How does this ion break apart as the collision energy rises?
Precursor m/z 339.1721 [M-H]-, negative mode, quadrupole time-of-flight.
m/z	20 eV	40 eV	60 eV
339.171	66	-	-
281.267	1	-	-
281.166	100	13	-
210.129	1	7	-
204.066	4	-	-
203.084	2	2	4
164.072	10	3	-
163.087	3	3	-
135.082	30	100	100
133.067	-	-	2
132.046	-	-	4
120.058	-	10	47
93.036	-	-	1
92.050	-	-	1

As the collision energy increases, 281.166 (C18H21N2O-) gives way to 135.082 (C9H11O-) as the dominant ion.
Top-ranked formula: C20H24N2O3. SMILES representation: CCNC(=O)c1cccc(NC(=O)COc2cc(C)ccc2CC)c1. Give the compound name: N-ethyl-3-[2-(2-ethyl-5-methylphenoxy)acetamido]benzamide.
